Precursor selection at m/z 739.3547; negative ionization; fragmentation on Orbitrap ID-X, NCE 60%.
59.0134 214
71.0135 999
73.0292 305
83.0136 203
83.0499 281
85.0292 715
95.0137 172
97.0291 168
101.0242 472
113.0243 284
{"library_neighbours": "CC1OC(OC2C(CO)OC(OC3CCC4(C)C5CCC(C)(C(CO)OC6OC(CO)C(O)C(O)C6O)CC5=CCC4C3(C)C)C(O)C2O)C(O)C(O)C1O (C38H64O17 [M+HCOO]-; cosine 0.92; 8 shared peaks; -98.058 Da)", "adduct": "[M+HCOO]-", "formula": "C36H54O13", "fragments": "101.0242 C4H5O3-, 85.0292 C4H5O2-, 71.0135 C3H3O2-", "rdbe": "10", "np_class": "Terpenoids; Steroids; Cardenolides", "smiles": "C1CC2(C=O)C(CCC3C2CCC2(C)C(C4=CC(=O)OC4)CCC32O)CC1OC1CC(OC)C(OC2OC(CO)C(O)C(O)C2O)C(C)O1", "name": "Boivinide c"}
